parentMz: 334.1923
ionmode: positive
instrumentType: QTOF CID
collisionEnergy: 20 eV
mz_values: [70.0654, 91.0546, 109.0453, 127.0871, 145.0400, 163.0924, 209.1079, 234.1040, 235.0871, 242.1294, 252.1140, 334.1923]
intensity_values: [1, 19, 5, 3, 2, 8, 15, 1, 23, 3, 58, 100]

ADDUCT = [M+H]+
NEUTRAL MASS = 333.1841
DIAGNOSTIC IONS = 91.0546 = benzyl/tropylium
FORMULA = C21H23N3O
SMILES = n1c(C(=O)N(Cc2ccccc2)C2CCCCC2)cn2ccccc12
